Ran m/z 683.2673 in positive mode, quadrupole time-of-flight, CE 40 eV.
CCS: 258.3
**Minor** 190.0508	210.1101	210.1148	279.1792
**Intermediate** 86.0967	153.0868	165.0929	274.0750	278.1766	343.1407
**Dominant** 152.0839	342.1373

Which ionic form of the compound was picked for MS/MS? [2M+H]+
Candidate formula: C16H23NO5S
Which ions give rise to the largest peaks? 342.1373 C16H24NO5S+; 274.0750 C11H16NO5S+; 152.0839 C9H12O2+; 86.0967 C5H12N+
In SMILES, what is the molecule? COc1cc(C)c(S(=O)(=O)CC(=O)NC2CCCC2)cc1OC
